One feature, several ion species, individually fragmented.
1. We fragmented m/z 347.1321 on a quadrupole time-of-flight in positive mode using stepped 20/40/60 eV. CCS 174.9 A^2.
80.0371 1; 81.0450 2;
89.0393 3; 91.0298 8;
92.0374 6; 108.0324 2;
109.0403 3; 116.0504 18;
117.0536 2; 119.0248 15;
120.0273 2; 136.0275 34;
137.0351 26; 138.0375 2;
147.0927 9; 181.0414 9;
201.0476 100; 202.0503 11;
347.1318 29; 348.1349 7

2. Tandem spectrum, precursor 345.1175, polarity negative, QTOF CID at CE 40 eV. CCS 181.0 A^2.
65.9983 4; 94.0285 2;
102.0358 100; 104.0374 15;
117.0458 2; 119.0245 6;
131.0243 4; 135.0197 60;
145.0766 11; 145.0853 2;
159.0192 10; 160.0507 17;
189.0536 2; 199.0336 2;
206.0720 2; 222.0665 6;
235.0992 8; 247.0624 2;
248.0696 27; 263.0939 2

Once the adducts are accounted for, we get 346.1248 from 347.1321 as [M+H]+; 346.1248 from 345.1175 as [M-H]-.
{"formula": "C17H16F2N4O2", "fragments": "from the [M-H]- precursor, 160.0507 C8H6N3O-, 159.0192 C8H3N2O2-, 145.0766 C9H9N2-, 135.0197 C6H3N2O2-, 104.0374 C6H4N2-", "smiles": "FC(F)COc1ncccc1NC(=O)N(C)Cc1cccc(C#N)c1"}
